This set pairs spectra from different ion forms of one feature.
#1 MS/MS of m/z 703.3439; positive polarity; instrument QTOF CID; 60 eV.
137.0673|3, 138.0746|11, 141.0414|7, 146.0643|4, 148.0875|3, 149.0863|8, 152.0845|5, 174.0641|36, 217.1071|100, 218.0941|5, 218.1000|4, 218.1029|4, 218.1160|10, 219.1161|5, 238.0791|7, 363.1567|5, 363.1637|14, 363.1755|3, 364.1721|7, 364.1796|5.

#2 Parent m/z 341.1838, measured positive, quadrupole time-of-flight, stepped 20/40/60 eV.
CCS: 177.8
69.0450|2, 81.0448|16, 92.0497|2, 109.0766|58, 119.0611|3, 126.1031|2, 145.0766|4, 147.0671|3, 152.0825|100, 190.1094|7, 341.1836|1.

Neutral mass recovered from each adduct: 340.1773 from 703.3439 as [2M+Na]+; 340.1765 from 341.1838 as [M+H]+.
- Which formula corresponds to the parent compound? C16H20N8O
- MS2 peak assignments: from the [M+H]+ precursor, 190.1094 C9H12N5+, 152.0825 C7H10N3O+, 147.0671 C7H7N4+, 109.0766 C6H9N2+, 81.0448 C4H5N2+
- Candidate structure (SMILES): CC(NC(=O)NCCCn1cccn1)c1nnnn1-c1ccccc1
